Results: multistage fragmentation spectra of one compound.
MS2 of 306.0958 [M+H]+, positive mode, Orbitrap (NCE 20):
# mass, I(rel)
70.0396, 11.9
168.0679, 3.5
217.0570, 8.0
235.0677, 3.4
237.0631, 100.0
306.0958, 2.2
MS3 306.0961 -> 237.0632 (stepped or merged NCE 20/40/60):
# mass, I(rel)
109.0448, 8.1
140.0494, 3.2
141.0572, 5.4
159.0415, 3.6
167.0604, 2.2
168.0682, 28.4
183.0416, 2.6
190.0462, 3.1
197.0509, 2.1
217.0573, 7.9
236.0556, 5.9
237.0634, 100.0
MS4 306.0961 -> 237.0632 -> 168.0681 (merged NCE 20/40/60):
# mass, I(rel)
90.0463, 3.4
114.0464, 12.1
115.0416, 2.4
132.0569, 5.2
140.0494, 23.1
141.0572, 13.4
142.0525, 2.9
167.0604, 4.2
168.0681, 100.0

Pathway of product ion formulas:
C14H11F3N5+ -(C2H3N3)-> C12H8F3N2+ -(CF3)-> C11H8N2+
Neutral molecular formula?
C14H10F3N5
Structure, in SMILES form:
FC(F)(F)c1cccc(-n2cccc2C=Nn2cnnc2)c1
